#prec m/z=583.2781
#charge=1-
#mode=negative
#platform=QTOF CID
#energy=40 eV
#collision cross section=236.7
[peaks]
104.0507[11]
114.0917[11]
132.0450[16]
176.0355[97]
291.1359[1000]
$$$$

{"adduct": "[2M-H]-", "formula": "C15H20N2O4", "fragments": "291.1359 C15H19N2O4-, 176.0355 C9H6NO3-", "smiles": "CC1C(O)CCCN1C(=O)NCc1cccc(C(=O)O)c1"}
